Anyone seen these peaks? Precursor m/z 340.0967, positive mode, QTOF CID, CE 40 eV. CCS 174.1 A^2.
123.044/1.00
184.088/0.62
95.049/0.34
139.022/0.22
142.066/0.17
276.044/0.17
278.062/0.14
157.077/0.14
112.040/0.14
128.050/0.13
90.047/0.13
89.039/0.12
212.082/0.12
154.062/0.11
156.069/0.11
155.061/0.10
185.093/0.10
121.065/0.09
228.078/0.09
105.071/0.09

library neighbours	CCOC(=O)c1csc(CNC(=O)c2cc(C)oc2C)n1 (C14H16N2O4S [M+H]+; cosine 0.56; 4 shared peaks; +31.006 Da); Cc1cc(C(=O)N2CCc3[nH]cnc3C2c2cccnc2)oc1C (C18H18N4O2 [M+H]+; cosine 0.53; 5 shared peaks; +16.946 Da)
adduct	[M+H]+
formula	C14H17N3O5S
fragments	278.062 C12H12N3O3S+, 276.044 C12H10N3O3S+, 139.022 C7H7OS+
smiles	c1(S(=O)(=O)Nc2cc(C(=O)OC)nn2C)cccc(COC)c1
